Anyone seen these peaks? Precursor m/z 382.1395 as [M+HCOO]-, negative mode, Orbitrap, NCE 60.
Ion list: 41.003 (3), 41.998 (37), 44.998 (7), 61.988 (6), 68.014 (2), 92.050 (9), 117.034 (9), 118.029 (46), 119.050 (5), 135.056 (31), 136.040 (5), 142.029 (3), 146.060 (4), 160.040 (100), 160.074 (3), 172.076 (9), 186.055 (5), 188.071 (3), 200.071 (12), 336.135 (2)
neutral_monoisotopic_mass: 337.1426. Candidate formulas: C14H28ClN3S2 (-0.1 ppm), C9H20ClF4N7 (+2.4 ppm), C19H19N3O3 (-4.0 ppm); 25 CHNOPSFCl formulas within 5 ppm. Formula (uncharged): C19H19N3O3. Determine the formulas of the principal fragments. 200.071 C12H10NO2-, 172.076 C11H10NO-, 160.040 C9H6NO2-, 135.056 C7H7N2O-, 118.029 C7H4NO-, 117.034 C8H5O-, 92.050 C6H6N-, 41.998 CNO-. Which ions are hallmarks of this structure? 41.998 = cyanate. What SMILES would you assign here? c1(=O)cc(NCCCNC(=O)c2ccc(C)nc2)c2ccccc2o1.
